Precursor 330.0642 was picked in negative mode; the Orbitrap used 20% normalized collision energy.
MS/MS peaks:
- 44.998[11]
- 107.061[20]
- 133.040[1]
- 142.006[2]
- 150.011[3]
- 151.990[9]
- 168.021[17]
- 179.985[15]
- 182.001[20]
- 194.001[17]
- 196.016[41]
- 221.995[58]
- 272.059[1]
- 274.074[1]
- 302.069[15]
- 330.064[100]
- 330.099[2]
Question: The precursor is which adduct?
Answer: [M-H]-
Question: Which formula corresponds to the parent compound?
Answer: C16H14ClN3O3
Question: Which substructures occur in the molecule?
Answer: amide, lactam, benzene ring, pyridine, aryl chloride
Question: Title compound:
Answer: 2-(6-chloro-3-oxo-2,3-dihydro-4H-1,4-benzoxazin-4-yl)-N-(4-methylpyridin-3-yl)acetamide
Question: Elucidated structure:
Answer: Cc1ccncc1NC(=O)CN1C(=O)COc2ccc(Cl)cc21
